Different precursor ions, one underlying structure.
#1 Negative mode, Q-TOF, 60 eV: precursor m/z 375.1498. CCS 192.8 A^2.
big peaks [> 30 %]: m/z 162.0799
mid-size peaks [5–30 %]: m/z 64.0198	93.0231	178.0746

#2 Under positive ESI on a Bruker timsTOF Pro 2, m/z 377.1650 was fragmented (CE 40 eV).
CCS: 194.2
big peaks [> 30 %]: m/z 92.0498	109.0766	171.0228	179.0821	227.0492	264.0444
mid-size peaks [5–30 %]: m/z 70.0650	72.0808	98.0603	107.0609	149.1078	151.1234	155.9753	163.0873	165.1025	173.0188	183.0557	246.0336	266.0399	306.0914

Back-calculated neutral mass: 376.1571 from 375.1498 as [M-H]-; 376.1577 from 377.1650 as [M+H]+.
- Which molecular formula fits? C18H24N4O3S
- Label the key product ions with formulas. from the [M+H]+ precursor, 264.0444 C11H10N3O3S+, 165.1025 C9H13N2O+, 151.1234 C9H15N2+, 109.0766 C6H9N2+, 92.0498 C6H6N+
- Top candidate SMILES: CC(C)N(Cc1ccccn1)S(=O)(=O)c1c[nH]c(C(=O)N2CCCC2)c1
